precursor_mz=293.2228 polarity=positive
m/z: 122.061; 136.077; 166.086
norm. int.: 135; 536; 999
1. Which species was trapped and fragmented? [M+H]+
2. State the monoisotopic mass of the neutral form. 292.2151
3. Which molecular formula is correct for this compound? C17H28N2O2
4. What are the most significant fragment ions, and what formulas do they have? 166.086 C9H12NO2+, 136.077 C8H10NO+, 122.061 C7H8NO+
5. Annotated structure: COC(=O)c1cc(CNC2(C)CCC(C)CC2)n(C)c1C
6. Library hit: methyl 5-{[(1,4-dimethylcyclohexyl)amino]methyl}-1,2-dimethyl-1H-pyrrole-3-carboxylate
7. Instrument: Bruker timsTOF Pro 2
8. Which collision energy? 40 eV
9. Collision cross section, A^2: 244.2
